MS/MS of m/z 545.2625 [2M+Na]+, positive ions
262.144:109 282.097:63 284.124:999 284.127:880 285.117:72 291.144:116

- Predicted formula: C15H19NO3
- Composition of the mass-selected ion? C30H38N2NaO6+
- Identify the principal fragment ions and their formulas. 284.124 C15H19NNaO3+
- MS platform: Bruker timsTOF Pro 2
- Which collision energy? 20 eV
- CCS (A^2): 233.9
